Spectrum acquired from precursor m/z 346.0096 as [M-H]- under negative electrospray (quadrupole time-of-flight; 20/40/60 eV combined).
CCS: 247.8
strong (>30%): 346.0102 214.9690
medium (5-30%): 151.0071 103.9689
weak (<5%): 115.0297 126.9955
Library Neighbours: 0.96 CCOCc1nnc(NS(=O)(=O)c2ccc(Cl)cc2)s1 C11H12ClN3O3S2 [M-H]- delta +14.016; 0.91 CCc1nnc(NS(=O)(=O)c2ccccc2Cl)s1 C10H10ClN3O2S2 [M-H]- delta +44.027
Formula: C12H14ClN3O3S2
Precursor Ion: C12H13ClN3O3S2-
Smiles: COC(C)(C)c1nsc(NS(=O)(=O)c2ccccc2Cl)n1
